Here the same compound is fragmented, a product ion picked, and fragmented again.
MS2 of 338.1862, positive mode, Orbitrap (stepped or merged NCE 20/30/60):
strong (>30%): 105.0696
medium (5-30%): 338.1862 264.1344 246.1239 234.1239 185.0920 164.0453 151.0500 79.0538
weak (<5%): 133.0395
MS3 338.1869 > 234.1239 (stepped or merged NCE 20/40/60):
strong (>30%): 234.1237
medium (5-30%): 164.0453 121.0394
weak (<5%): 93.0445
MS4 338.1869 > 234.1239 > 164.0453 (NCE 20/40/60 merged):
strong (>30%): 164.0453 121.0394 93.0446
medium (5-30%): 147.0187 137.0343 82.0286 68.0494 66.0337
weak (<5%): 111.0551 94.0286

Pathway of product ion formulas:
C20H24N3O2+ -(C8H8)-> C12H16N3O2+ -(C5H10)-> C7H6N3O2+
State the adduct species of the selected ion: [M+H]+
What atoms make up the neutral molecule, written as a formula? C20H23N3O2
Molecule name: 3-(3-methylbutyl)-1-[(4-methylphenyl)methyl]-1H,2H,3H,4H-pyrido[2,3-d]pyrimidine-2,4-dione
Structure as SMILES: C(c1ccc(C)cc1)n1c(=O)n(CCC(C)C)c(=O)c2cccnc21
